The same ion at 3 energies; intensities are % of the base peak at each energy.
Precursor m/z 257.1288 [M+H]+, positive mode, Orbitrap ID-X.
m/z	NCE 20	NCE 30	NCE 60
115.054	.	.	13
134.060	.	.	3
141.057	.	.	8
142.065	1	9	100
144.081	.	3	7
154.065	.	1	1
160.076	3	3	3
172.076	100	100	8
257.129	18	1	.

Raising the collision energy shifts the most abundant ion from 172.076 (C11H10NO+) to 142.065 (C10H8N+).
Q: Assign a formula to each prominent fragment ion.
172.076 C11H10NO+; 142.065 C10H8N+
Formula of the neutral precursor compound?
C15H16N2O2
Elucidated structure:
n1cccc2ccc(OC)c(CNC(=O)C3CC3)c12
